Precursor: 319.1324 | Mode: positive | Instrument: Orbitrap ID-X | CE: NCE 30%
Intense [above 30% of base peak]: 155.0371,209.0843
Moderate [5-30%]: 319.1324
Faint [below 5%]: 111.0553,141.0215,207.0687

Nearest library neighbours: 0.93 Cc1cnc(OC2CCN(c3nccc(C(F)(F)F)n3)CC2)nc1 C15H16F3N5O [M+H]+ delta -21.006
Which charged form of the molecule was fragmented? [M+H]+
Possible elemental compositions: C16H19ClN4O (+1.2 ppm), C16H18F4O2 (+2.6 ppm), C10H23FN2O6S (-3.0 ppm), C14H24ClN2O2P (-4.0 ppm), C14H23FN2OS2 (+4.8 ppm); 26 CHNOPSFCl formulas within 5 ppm
Formula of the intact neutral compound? C16H19ClN4O
Compound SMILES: Cc1cnc(OCC2CCCN(c3ccncc3Cl)C2)nc1
